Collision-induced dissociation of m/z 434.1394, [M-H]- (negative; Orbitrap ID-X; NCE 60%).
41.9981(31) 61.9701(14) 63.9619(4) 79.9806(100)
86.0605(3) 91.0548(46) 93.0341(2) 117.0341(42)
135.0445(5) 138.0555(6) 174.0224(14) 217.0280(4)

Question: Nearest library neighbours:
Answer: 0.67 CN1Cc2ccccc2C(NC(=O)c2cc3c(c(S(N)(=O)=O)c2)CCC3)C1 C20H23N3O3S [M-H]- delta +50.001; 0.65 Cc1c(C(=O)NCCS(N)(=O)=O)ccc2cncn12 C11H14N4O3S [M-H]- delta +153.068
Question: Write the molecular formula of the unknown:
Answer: C20H25N3O6S
Question: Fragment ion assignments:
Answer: 217.0280 C7H9N2O4S-, 174.0224 C6H8NO3S-, 138.0555 C7H8NO2-, 117.0341 C8H5O-, 91.0548 C7H7-, 79.9806 H2NO2S-, 61.9701 NOS-, 41.9981 CNO-
Question: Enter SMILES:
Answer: Cc1oc(C)c(S(N)(=O)=O)c1C(=O)NCC(C(=O)N1CCOCC1)c1ccccc1
